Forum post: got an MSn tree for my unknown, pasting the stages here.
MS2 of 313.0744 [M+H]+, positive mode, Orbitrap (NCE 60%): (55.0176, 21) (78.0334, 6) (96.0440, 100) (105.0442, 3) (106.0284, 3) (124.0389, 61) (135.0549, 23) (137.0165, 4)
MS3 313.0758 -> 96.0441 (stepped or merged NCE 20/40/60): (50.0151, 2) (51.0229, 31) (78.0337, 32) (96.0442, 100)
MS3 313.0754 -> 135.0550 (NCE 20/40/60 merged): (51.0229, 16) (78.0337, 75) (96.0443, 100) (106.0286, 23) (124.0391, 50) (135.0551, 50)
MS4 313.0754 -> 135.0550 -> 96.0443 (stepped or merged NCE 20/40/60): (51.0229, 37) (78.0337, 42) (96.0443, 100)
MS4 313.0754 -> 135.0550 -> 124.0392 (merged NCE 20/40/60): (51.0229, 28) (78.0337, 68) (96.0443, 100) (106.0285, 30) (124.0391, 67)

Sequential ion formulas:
C15H13N4O2S+ -(C8H6N2OS)-> C7H7N2O+ -(C2HN)-> C5H6NO+
Q: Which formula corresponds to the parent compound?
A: C15H12N4O2S
Q: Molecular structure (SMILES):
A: O=C(c1cccnc1)N1CC(c2nc(-c3ccsc3)no2)C1
